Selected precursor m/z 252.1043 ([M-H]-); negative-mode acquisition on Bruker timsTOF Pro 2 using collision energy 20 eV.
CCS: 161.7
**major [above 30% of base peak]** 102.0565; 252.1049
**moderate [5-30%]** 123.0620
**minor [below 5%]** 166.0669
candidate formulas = C13H16FNO3 (+0.6 ppm), C16H15NO2 (+5.1 ppm), C8H19N3O4S (+7.7 ppm); 15 CHNOPSFCl formulas within 10 ppm
formula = C13H16FNO3
precursor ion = C13H15FNO3-
fragments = 166.0669 C9H9FNO-; 123.0620 C8H8F-; 102.0565 C4H8NO2-
smiles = CC(CC(=O)O)NC(=O)C(C)c1cccc(F)c1
